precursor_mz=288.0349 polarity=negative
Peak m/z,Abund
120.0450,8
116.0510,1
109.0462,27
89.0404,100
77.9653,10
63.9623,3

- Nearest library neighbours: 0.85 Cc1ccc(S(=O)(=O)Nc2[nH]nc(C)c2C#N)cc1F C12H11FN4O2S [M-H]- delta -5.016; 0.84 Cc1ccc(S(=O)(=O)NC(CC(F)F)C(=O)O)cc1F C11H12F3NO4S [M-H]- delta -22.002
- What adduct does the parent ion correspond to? [M-H]-
- What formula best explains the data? C11H12FNO5S
- Precursor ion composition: C11H11FNO5S-
- Canonical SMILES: c1ccc(C)c(S(=O)(=O)N2CC(O)(C(=O)O)C2)c1F
- Instrument: Bruker timsTOF Pro 2
- Energy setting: 60 eV
- Collision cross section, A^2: 156.4
